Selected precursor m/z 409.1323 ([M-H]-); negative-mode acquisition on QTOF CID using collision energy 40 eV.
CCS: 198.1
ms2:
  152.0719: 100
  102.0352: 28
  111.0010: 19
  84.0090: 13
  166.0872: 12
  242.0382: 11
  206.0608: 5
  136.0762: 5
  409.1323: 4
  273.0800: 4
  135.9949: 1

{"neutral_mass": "410.1397", "fragments": "242.0382 C14H9ClNO-; 206.0608 C14H8NO-; 166.0872 C9H12NO2-; 152.0719 C8H10NO2-; 136.0762 C8H10NO-; 111.0010 C6H4Cl-; 102.0352 C7H4N-; 84.0090 C3H2NO2-", "formula": "C23H23ClN2O3", "groups": "amide; imide; benzene ring; aryl chloride", "smiles": "O=C(CN1C(=O)CC2(CCCC2)C1=O)NC(c1ccccc1)c1ccc(Cl)cc1"}
